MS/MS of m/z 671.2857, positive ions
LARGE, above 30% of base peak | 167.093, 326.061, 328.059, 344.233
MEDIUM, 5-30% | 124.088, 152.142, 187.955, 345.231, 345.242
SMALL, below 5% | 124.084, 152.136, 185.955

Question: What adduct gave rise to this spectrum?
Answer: [2M+H]+
Question: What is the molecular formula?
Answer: C18H17N5O2
Question: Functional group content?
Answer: amide; benzene ring
Question: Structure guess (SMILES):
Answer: c1cc(NC(=O)c2cccc(-n3ccnn3)c2)c(C)cc1C(=O)NC
Question: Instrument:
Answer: Bruker timsTOF Pro 2
Question: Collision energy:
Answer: stepped 20/40/60 eV
Question: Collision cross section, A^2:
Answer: 246.2
